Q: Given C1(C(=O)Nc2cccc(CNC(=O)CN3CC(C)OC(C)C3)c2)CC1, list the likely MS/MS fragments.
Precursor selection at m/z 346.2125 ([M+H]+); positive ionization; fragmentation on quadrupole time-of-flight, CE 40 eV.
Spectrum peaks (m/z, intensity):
70.066 2%; 110.097 9%; 128.107 100%; 132.045 2%; 146.061 3%; 146.097 2%; 174.092 9%
